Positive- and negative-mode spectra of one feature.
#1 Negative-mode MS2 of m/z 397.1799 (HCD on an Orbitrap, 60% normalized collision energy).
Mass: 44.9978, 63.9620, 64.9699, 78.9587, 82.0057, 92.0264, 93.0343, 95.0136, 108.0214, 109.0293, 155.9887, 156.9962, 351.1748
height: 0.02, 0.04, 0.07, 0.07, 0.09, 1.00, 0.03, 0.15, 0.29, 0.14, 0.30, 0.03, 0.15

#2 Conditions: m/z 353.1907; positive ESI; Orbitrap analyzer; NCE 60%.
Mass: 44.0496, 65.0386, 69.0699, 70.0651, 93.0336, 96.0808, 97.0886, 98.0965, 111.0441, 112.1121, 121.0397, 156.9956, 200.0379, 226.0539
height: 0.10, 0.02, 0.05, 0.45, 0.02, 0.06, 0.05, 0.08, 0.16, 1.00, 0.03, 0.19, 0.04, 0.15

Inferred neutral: 352.1817 from 397.1799 as [M+HCOO]-, 352.1834 from 353.1907 as [M+H]+
formula	C18H28N2O3S
fragments	from the [M+H]+ precursor, 226.0539 C10H12NO3S+; 156.9956 C6H5O3S+; 112.1121 C7H14N+; 70.0651 C4H8N+; 44.0496 C2H6N+
smiles	CC1CCN(CCC2CCCN2S(=O)(=O)c2cccc(O)c2)CC1
